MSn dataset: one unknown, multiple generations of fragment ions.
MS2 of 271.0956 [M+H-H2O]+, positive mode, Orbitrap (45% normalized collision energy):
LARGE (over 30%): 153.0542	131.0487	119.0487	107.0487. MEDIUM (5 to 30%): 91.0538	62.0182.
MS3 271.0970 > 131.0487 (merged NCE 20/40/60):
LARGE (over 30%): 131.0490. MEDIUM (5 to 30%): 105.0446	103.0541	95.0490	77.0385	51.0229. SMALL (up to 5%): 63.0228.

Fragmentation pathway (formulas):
C16H15O4+ -(C7H8O3)-> C9H7O+
FORMULA: C16H16O5
NAME: Loureirin D
SMILES: COc1cc(O)cc(O)c1CCC(=O)c1ccc(O)cc1
